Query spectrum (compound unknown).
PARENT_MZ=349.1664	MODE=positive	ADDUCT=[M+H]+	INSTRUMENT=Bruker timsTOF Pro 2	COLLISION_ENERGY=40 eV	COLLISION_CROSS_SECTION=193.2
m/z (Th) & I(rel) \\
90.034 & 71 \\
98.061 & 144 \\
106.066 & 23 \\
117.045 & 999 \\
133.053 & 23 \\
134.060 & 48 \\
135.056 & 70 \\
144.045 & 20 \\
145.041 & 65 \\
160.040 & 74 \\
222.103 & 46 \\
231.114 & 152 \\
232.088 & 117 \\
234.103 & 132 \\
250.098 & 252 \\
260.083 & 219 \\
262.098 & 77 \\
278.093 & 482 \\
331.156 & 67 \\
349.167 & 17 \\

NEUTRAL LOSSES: C4H9N (pyrrolidine) to 278.093
FORMULA: C20H20N4O2
SMILES: Cc1nc(C(=O)Nc2cccc(C(=O)N3CCCC3)c2C)ccc1C#N
NAME: 5-cyano-6-methyl-N-[2-methyl-3-(pyrrolidine-1-carbonyl)phenyl]pyridine-2-carboxamide
